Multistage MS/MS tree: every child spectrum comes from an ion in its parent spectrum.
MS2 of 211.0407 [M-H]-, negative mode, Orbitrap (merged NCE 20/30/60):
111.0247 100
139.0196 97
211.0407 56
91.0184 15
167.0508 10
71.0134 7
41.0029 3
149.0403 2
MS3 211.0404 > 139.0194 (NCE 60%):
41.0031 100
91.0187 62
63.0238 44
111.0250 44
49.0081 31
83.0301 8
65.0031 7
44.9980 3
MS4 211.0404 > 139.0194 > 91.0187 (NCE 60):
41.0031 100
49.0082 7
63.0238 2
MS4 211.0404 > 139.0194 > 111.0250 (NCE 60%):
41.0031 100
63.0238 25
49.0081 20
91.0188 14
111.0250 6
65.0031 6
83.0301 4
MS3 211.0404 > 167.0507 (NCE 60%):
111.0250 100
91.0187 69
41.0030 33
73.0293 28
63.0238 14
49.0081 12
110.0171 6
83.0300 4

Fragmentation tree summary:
C10H8FO4- -(FH5O3)-> C10H3O- -(C4)-> C6H3O-
C10H8FO4- -(FH5O3)-> C10H3O- -(CO)-> C9H3-
C10H8FO4- -(CO2)-> C9H8FO2-
FORMULA	C10H9FO4
SMILES	O=C(O)C1CC(O)c2cc(F)ccc2O1
